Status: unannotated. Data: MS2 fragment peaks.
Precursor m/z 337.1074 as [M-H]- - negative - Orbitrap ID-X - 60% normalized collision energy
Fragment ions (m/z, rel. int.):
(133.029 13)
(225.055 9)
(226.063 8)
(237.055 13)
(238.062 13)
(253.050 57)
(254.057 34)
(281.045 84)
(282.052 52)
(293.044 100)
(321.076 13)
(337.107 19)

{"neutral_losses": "C4H8 (butene) to 281.045", "formula": "C20H18O5", "groups": "phenol; benzene ring; prenyl", "smiles": "CC(C)=CCc1c(O)cc2occ(-c3ccc(O)cc3)c(=O)c2c1O", "name": "Wighteone"}
